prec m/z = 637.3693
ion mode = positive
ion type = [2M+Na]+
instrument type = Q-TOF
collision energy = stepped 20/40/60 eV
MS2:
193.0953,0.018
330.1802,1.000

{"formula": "C16H25N3O3", "smiles": "CCC(C)NC(=O)CCNC(=O)NCc1ccccc1OC"}
